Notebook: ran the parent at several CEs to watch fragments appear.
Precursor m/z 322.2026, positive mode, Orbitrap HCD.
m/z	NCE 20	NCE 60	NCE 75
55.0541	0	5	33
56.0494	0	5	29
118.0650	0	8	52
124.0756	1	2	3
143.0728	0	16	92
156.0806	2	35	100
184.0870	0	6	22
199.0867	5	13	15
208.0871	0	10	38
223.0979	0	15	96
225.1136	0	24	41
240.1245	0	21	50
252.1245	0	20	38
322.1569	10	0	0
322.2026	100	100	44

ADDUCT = [M+H]+
FRAGMENTS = 252.1245 C14H14N5+; 240.1245 C13H14N5+; 225.1136 C13H13N4+; 223.0979 C13H11N4+; 208.0871 C13H10N3+; 56.0494 C3H6N+; 55.0541 C4H7+
FORMULA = C19H23N5
SMILES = Cc1nnc(N2CCC(C)CC2)c2nn(-c3ccccc3)c(C)c12
